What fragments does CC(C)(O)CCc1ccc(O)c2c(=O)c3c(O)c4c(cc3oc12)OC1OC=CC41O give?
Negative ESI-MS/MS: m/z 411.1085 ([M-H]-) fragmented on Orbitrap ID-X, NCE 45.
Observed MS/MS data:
368.0885:100[C20H16O7-] 383.1119:60[C21H19O7-] 367.1172:52[C21H19O6-] 355.1168:40[C20H19O6-] 294.0522:31[C17H10O5-] 411.1069:13[C22H19O8-] 339.1223:11[C20H19O5-] 341.1012:8[C19H17O6-] 349.1062:7[C21H17O5-] 266.0576:5[C16H10O4-] 365.1013:4[C21H17O6-] 312.0988:4[C18H16O5-] 239.0341:4[C14H7O4-] 313.1070:4[C18H17O5-] 310.0461:3[C17H10O6-] 282.0528:3[C16H10O5-] 337.1067:3[C20H17O5-] 307.0597:2[C18H11O5-] 357.0956:2[C19H17O7-]
